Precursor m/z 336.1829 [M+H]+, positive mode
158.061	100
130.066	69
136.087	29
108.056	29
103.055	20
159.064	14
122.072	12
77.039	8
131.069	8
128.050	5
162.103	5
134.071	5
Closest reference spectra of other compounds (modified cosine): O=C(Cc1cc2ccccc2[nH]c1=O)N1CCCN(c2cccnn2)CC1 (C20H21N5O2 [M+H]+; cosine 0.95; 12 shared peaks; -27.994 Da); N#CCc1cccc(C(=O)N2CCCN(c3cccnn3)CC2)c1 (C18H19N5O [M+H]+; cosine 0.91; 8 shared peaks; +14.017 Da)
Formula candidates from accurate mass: C19H21N5O (+3.0 ppm), C11H25F4N5S (-3.2 ppm), C13H23F2N5O3 (-3.8 ppm), C18H25NO5 (+7.0 ppm); 25 CHNOPSFCl formulas within 10 ppm
Formula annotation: C19H21N5O
Precursor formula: C19H22N5O+
Label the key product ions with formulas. 158.061 C10H8NO+; 136.087 C7H10N3+; 130.066 C9H8N+
Functional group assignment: amide, benzene ring, indole
Annotated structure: Cc1[nH]c2ccccc2c1C(=O)N1CCCN(c2cccnn2)CC1
Instrument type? Bruker timsTOF Pro 2
Which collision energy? 60 eV
Collision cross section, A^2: 175.6
